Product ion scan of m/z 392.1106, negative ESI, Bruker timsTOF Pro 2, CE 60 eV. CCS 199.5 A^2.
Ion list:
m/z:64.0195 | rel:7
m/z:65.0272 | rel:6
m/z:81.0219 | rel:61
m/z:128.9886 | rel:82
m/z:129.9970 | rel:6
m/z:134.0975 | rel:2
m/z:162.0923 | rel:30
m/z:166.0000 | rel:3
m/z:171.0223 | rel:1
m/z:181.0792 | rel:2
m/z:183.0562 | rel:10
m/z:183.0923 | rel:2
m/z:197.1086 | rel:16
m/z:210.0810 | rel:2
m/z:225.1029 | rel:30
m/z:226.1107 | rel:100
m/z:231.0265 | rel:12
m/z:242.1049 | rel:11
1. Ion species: [M-H]-
2. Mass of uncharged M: 393.1181
3. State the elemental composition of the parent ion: C18H22N3O3S2-
4. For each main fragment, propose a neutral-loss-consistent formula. 231.0265 C8H11N2O2S2-, 226.1107 C14H14N2O-, 225.1029 C14H13N2O-, 197.1086 C13H13N2-, 183.0562 C11H7N2O-, 162.0923 C10H12NO-, 128.9886 C4H3NO2S-, 64.0195 C4H2N-
5. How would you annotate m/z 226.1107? C14H14N2O-
6. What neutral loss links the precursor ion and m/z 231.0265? C10H11NO
7. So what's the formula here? C18H23N3O3S2
8. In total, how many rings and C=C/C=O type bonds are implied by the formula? 9
9. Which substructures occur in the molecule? amide, sulfonamide, thioether, benzene ring
10. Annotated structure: c1cccc(C(C)C)c1NC(=O)c1cc(S(=O)(=O)N2CCSCC2)c[nH]1
